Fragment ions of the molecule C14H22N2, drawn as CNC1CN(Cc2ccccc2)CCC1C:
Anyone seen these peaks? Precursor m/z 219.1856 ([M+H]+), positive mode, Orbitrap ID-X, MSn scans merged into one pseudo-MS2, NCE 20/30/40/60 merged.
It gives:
  91.0540 : 1000 C7H7+
  188.1433 : 756 C13H18N+
  219.1858 : 208 C14H23N2+
  65.0385 : 204 C5H5+
  63.0229 : 21
  51.0229 : 20 C4H3+
